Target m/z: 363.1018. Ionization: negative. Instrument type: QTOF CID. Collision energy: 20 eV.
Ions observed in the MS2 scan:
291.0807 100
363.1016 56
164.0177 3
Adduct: [M-H]-
Predicted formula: C17H20N2O5S
Propose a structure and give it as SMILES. O=C(O)CCN(C(=O)c1ccc2c(c1)NC(=O)CS2)C1CCOCC1
